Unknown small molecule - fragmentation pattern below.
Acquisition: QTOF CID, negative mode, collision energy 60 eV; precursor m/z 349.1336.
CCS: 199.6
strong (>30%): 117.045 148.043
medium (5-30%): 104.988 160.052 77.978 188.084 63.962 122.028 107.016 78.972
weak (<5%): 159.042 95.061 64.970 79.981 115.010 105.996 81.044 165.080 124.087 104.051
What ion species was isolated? [M-H]-
Neutral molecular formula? C16H22N4O3S
Give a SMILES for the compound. CCCS(=O)(=O)NC1CCN(c2nc(-c3ccccc3)no2)CC1
Exam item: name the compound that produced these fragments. N-[1-(3-phenyl-1,2,4-oxadiazol-5-yl)piperidin-4-yl]propane-1-sulfonamide
